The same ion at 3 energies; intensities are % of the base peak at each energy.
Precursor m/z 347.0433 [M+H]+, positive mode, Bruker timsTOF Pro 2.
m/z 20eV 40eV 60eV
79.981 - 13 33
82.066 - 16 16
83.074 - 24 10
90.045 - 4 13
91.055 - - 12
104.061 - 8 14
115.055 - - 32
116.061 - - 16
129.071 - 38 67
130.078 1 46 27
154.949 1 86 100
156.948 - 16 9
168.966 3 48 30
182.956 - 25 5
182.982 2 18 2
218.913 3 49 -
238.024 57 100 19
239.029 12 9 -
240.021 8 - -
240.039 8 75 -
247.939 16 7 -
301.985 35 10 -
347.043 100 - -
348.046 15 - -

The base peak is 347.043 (C13H20BrN2O2S+) when the collision energy is low and 154.949 (C6H4Br+) when it is high.
Question: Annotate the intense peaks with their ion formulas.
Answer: 301.985 C11H13BrNO2S+; 240.039 C11H15BrN+; 238.024 C11H13BrN+; 182.982 C8H8Br+; 168.966 C7H6Br+; 154.949 C6H4Br+; 130.078 C10H10+; 129.071 C10H9+
Question: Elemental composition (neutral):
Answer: C13H19BrN2O2S
Question: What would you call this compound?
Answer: 4-(4-bromophenyl)-N-ethylpiperidine-1-sulfonamide
Question: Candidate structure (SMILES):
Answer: c1(Br)ccc(C2CCN(S(=O)(=O)NCC)CC2)cc1
